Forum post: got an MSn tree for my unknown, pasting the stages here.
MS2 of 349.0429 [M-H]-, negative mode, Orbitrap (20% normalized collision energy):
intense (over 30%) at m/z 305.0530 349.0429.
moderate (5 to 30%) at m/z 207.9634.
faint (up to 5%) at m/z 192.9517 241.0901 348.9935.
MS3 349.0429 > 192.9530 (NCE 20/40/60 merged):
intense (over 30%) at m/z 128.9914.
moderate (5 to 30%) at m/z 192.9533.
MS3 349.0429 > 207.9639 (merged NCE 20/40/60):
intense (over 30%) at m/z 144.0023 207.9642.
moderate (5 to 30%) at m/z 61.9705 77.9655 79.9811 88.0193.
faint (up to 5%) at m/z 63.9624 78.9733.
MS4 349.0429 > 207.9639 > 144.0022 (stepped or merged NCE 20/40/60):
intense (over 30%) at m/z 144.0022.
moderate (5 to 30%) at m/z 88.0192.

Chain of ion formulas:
C13H15ClFN2O4S- -(C7H12N2O2)-> C6H3ClFO2S-
C13H15ClFN2O4S- -(C7H11NO2)-> C6H4ClFNO2S-
Question: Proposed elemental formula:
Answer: C13H16ClFN2O4S
Question: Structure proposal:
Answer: O=C(O)CN1CCC(NS(=O)(=O)c2cc(F)cc(Cl)c2)CC1
